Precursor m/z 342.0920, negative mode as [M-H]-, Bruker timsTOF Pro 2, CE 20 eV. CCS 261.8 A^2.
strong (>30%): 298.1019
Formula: C17H17N3O3S
Fragments: 298.1019 C16H16N3OS-
Smiles: CCn1c(C(C)NC(=O)c2ccc(C(=O)O)s2)nc2ccccc21
Name: 5-{[1-(1-ethyl-1H-1,3-benzodiazol-2-yl)ethyl]carbamoyl}thiophene-2-carboxylic acid
